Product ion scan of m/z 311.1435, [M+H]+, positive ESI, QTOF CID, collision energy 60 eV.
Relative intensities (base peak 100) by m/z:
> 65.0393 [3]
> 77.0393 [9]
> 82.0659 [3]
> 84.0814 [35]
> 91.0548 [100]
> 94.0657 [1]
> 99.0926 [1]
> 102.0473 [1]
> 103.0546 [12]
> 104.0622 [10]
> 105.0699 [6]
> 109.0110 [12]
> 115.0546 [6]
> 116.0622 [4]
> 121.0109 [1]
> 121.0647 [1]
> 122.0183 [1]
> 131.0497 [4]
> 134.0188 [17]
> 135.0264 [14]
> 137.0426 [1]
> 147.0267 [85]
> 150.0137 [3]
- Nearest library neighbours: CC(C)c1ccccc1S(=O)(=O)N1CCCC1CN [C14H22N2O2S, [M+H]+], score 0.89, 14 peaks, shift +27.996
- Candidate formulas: C10H17F3N6O2 (-0.9 ppm), C14H27ClO3S (-2.3 ppm), C15H22N2O3S (+3.6 ppm), C13H24FO5P (+5.4 ppm); 37 CHNOPSFCl formulas within 10 ppm
- Neutral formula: C15H22N2O3S
- Anyone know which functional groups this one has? lactam, sulfonamide, benzene ring
- Proposed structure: CC(C)c1ccccc1S(=O)(=O)NC1CCCCNC1=O
